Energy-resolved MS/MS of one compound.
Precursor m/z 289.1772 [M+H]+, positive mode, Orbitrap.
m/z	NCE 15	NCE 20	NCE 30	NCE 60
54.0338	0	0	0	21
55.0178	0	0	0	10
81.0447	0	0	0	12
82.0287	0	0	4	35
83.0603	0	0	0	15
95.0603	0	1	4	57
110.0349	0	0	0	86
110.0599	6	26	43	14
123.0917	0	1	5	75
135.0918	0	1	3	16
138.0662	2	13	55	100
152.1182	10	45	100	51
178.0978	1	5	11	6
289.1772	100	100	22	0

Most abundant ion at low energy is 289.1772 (C14H21N6O+); at high energy it is 138.0662 (C6H8N3O+).
- Top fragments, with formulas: 178.0978 C9H12N3O+; 152.1182 C8H14N3+; 138.0662 C6H8N3O+; 135.0918 C8H11N2+; 123.0917 C7H11N2+; 110.0599 C6H8NO+; 110.0349 C4H4N3O+; 95.0603 C5H7N2+
- So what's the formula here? C14H20N6O
- Putative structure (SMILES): CCn1cc(CC(=O)N2CCCC(c3ncc[nH]3)C2)nn1
